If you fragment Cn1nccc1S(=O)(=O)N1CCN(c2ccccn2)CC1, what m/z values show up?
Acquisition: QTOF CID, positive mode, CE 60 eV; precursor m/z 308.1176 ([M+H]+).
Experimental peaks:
msms = [(95.0612,100,"C5H7N2+"),(78.0344,61,"C5H4N+"),(107.0613,35,"C6H7N2+"),(121.0771,32,"C7H9N2+"),(133.0770,17,"C8H9N2+"),(119.0613,12,"C7H7N2+"),(80.0496,9,"C5H6N+"),(94.0533,6,"C5H6N2+"),(94.0658,4),(67.0421,3,"C4H5N+")]
